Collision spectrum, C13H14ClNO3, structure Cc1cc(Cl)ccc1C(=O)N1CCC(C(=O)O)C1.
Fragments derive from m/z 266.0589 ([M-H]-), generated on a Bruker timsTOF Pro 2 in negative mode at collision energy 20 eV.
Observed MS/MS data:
ProductMz | 125.016 | 168.022 | 222.069 | 266.059
RelativeIntensity | 20 | 9 | 100 | 53
CCS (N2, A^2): 174.6
